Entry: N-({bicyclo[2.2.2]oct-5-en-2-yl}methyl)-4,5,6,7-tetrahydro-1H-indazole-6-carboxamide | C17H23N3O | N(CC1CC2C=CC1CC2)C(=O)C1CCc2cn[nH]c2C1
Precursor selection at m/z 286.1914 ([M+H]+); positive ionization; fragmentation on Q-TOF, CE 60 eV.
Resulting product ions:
strong (>30%): 121.077 [C7H9N2+] 77.039 [C6H5+] 94.066 [C6H8N+]
medium (5-30%): 79.055 [C6H7+] 93.070 [C7H9+] 91.055 [C7H7+] 81.046 [C4H5N2+] 80.052 [C5H6N+] 104.050 [C7H6N+] 81.058 [C5H7N+] 106.053 [C6H6N2+] 93.058 [C6H7N+] 67.055 [C5H7+]
weak (<5%): 119.061 [C7H7N2+] 105.045 [C6H5N2+] 149.071 [C8H9N2O+] 78.035 [C5H4N+]
